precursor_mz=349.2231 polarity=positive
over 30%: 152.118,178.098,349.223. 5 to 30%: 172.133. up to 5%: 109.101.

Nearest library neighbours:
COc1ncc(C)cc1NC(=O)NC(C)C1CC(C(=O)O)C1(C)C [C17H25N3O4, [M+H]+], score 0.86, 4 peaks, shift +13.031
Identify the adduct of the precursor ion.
[M+H]+
Enter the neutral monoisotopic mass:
348.2161
Which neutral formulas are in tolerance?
C18H28N4O3 (-0.9 ppm), C12H29N8O2P (+2.1 ppm), C13H28F4N4O2 (+2.8 ppm), C17H32O7 (+2.9 ppm), C15H29FN4O4 (-4.2 ppm); 11 CHNOPSFCl formulas within 5 ppm
Formula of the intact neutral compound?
C18H28N4O3
Structure, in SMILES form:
C1(C(=O)O)CC(C(C)NC(=O)Nc2ccc(C)nc2N(C)C)C1(C)C
MS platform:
Orbitrap ID-X
Which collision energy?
20% (normalized)
